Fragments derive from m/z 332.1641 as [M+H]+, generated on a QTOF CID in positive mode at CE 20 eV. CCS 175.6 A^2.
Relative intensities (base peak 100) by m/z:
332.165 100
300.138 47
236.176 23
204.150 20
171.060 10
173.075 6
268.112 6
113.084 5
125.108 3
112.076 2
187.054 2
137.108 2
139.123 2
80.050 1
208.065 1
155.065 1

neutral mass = 331.1566
precursor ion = C14H26N3O4S+
fragments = 300.138 C13H22N3O3S+, 268.112 C12H18N3O2S+, 171.060 C7H11N2OS+
neutral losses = CH4O (methanol) to 300.138
formula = C14H25N3O4S
rdbe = 4
smiles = COCC1CC(OC)CN1S(=O)(=O)c1cn(CC(C)C)cn1
